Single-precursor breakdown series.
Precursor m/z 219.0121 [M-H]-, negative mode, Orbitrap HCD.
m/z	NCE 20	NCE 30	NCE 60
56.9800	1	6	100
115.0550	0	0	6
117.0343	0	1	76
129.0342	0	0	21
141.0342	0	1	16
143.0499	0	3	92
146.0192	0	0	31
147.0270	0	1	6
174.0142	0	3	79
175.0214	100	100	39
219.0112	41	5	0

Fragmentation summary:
174.0142 C10H6OS-, 146.0192 C9H6S-
From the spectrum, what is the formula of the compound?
C11H8O3S
Resolved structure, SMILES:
O=C(O)c1ccc(-c2ccc(O)cc2)s1
So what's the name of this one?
5-(4-Hydroxyphenyl)thiophene-2-carboxylic Acid
